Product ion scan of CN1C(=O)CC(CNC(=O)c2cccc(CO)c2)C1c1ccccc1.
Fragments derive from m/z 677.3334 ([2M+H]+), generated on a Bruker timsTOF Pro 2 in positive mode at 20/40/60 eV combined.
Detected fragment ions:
<Mz>339.171 119.050 135.045 321.161 176.108 186.091 91.054 188.107</Mz>
<RelativeIntensity>1.00 0.43 0.36 0.23 0.20 0.06 0.05 0.05</RelativeIntensity>
<annotation>"C20H23N2O3+" "C8H7O+" "C8H7O2+" "C20H21N2O2+" "C11H14NO+" "C12H12NO+" "C7H7+" "C12H14NO+"</annotation>
Ion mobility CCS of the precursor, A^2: 258.6
